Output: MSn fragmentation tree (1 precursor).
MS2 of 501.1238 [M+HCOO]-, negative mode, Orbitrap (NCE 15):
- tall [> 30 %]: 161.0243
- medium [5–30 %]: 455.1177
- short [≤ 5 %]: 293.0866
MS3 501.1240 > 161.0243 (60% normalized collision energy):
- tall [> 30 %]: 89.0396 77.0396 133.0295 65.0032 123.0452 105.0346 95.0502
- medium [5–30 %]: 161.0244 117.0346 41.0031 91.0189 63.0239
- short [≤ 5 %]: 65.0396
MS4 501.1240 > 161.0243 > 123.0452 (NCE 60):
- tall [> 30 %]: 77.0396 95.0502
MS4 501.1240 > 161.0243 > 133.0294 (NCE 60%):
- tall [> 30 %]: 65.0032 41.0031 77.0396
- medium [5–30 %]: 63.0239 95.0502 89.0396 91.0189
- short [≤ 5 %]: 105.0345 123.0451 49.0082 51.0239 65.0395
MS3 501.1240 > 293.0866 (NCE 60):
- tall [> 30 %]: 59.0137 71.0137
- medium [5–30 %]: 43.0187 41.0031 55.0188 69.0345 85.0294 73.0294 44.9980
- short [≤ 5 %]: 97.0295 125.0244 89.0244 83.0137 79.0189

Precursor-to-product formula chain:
C21H25O14- -(C12H20O11)-> C9H5O3- -(CO)-> C8H5O2-
C21H25O14- -(C10H8O5)-> C11H17O9-
1. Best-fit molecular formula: C20H24O12
2. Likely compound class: Coumarins and derivatives / Coumarin glycosides
3. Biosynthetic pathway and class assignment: Shikimates and Phenylpropanoids; Coumarins; Simple coumarins
4. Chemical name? apiosylskimmin
5. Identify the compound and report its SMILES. O=c1ccc2ccc(OC3OC(COC4OCC(O)(CO)C4O)C(O)C(O)C3O)cc2o1
